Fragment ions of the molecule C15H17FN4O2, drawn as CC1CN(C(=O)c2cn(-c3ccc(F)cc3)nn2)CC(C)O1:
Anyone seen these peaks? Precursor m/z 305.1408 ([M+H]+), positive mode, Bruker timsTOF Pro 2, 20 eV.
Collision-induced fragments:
major (>30%)	162.036; 164.051
moderate (5-30%)	114.092 [C6H12NO+]; 116.108 [C6H14NO+]; 176.088; 194.099; 249.141; 259.125; 305.141 [C15H18FN4O2+]
minor (<5%)	83.050 [C5H7O+]; 84.045 [C4H6NO+]; 110.097 [C7H12N+]; 138.092; 142.087 [C7H12NO2+]; 234.130; 277.135
Collision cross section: 172.1
